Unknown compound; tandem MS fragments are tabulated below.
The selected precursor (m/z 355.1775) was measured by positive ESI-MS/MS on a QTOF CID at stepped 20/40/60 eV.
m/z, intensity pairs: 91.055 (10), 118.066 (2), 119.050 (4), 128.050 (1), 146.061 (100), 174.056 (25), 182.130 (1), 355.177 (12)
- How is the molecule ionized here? [M+H]+
- Proposed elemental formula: C19H22N4O3
- Canonical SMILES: N(C(=O)CN1Cc2ccccc2C1=O)C1CCCC1Oc1cnn(C)c1
